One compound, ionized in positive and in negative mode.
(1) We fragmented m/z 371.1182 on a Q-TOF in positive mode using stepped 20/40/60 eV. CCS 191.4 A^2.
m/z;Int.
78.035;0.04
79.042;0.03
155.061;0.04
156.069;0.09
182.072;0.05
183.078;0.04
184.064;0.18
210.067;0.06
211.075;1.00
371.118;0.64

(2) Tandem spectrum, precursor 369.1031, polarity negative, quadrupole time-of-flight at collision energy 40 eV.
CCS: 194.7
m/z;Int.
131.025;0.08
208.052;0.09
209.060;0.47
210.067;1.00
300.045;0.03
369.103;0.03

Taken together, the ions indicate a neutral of 370.1109 from 371.1182 as [M+H]+, 370.1104 from 369.1031 as [M-H]-.
{"formula": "C18H18N4O3S", "fragments": "from the [M-H]- precursor, 210.067 C12H8N3O-, 208.052 C12H6N3O-, 131.025 C7H3N2O-", "smiles": "CC(C)(C#N)CCS(=O)(=O)Nc1ccc2nc(-c3ccccn3)oc2c1"}
